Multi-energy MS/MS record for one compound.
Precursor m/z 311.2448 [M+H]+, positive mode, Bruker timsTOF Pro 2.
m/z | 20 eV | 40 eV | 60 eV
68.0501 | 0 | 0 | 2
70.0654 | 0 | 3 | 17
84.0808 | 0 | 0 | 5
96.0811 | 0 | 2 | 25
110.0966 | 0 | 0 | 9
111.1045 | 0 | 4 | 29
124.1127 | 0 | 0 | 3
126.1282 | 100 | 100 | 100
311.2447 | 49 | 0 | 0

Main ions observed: 126.1282 C8H16N+; 111.1045 C7H13N+; 96.0811 C6H10N+; 70.0654 C4H8N+
What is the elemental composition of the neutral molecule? C16H30N4O2
Inferred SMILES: CCNC(=O)N1CCN(C(=O)C(C(C)C)N2CCCC2)CC1
